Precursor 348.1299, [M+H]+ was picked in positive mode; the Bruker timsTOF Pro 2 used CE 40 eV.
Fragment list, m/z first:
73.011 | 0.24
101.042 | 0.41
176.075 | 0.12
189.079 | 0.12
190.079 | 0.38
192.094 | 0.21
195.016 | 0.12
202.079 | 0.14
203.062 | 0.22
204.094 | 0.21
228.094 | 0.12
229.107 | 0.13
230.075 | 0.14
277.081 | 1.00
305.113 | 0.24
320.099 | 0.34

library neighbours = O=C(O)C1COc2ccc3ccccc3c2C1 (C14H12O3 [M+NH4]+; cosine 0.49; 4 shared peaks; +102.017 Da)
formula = C16H18FN5OS
groups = amide; thioether; benzene ring; aryl fluoride
smiles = CSC1(C(=O)Nc2cc(-n3nnnc3C3CC3)ccc2F)CCC1
name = N-[5-(5-cyclopropyl-1H-1,2,3,4-tetrazol-1-yl)-2-fluorophenyl]-1-(methylsulfanyl)cyclobutane-1-carboxamide
